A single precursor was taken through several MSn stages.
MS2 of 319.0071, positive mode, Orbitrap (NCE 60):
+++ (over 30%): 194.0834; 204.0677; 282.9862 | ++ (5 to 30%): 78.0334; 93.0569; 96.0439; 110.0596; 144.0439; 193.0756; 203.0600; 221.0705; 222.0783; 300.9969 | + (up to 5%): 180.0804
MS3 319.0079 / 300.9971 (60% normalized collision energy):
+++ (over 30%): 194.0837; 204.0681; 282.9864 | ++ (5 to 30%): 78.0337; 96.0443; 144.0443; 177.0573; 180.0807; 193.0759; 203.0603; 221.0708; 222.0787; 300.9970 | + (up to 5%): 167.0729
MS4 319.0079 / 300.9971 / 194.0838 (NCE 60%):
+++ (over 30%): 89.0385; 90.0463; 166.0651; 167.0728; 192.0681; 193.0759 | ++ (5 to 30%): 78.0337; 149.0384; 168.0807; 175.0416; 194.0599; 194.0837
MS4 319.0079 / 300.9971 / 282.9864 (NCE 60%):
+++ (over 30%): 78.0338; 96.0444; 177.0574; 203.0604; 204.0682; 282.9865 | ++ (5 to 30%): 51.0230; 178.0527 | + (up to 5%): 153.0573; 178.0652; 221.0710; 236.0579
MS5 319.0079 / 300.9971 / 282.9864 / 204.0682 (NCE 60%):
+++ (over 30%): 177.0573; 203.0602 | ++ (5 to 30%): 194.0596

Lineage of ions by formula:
C14H12BrN2O2+, minus H2O gives C14H10BrN2O+, minus CBrO gives C13H10N2+
C14H12BrN2O2+, minus H2O gives C14H10BrN2O+, minus H2O gives C14H8BrN2+, minus Br gives C14H8N2+
Q: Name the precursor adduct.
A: [M+H]+
Q: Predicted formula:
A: C14H11BrN2O2
Q: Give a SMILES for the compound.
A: O=C1Nc2ccc(Br)cc2C1(O)Cc1ccccn1
